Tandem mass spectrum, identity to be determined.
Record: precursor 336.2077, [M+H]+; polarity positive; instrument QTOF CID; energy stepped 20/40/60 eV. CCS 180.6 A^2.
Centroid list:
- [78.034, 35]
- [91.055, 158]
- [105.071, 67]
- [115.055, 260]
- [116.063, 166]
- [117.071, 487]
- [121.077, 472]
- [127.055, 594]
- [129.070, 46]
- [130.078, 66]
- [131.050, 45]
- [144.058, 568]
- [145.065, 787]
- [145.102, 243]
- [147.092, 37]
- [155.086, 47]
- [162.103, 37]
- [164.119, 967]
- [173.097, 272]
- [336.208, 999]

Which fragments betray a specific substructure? 91.055 = benzyl/tropylium. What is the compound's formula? C21H25N3O. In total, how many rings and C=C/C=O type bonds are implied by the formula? 11. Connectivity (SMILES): CCc1ccccc1C1CC1C(=O)N1CCN(c2ccccn2)CC1.
